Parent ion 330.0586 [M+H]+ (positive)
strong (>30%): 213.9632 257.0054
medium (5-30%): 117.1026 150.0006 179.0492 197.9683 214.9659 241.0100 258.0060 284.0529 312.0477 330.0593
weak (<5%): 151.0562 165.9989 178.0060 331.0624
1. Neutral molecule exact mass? 329.0504
2. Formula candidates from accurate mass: C9H16FN3O5S2 (-0.7 ppm), C12H7N7O5 (+1.4 ppm), C12H15N3O4S2 (+2.8 ppm), C15H6F3N5O (-3.4 ppm), C7H8ClF4N9 (-4.3 ppm); 83 CHNOPSFCl formulas within 10 ppm
3. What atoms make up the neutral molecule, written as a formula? C12H15N3O4S2
4. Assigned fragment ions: 257.0054 C9H9N2O3S2+, 213.9632 C7H4NO3S2+, 197.9683 C7H4NO2S2+
5. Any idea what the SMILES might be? CCNC(=O)C(C)NS(=O)(=O)c1ccc2[nH]c(=O)sc2c1
6. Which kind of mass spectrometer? Bruker timsTOF Pro 2
7. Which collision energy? 20 eV
8. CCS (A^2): 177.8
